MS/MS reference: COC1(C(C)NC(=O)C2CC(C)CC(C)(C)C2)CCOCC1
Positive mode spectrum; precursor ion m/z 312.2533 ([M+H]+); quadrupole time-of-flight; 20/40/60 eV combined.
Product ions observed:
69.070 -> 17, 77.039 -> 2, 83.086 -> 10, 91.055 -> 2, 93.071 -> 3, 98.097 -> 4, 110.098 -> 7, 111.081 -> 24, 125.133 -> 22, 128.108 -> 33, 153.128 -> 3, 170.155 -> 31, 250.216 -> 10, 280.227 -> 100, 312.254 -> 4
CCS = 182.5
